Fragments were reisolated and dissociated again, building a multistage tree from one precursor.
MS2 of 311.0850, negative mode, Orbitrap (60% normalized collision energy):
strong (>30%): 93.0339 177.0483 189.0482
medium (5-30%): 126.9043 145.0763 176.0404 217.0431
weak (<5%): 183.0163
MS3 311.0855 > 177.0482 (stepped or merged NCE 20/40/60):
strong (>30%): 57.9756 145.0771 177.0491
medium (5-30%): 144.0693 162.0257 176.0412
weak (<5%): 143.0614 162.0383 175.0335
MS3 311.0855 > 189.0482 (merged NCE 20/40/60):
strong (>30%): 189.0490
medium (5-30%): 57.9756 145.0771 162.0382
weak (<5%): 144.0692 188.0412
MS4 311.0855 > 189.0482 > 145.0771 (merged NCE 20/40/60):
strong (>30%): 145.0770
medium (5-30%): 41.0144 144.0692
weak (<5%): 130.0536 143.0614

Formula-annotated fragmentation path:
C17H15N2O2S- -(C8H6O2)-> C9H9N2S-
C17H15N2O2S- -(C7H6O2)-> C10H9N2S- -(CS)-> C9H9N2-
Q: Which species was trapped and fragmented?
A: [M-H]-
Q: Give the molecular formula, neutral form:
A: C17H16N2O2S
Q: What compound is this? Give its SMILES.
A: Cc1cc2nc(SCC(=O)c3ccc(O)cc3)[nH]c2cc1C
